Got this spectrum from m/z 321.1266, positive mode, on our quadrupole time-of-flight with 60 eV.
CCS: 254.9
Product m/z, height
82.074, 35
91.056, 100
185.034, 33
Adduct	[M+H]+
Neutral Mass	320.1195
Candidate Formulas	C16H20N2O3S (-0.4 ppm), C21H17FO2 (-6.0 ppm), C10H18FN6O3P (+9.7 ppm); 56 CHNOPSFCl formulas within 10 ppm
Formula	C16H20N2O3S
Smiles	CCOc1ccc(C(COC)NC(=O)c2csnc2C)cc1
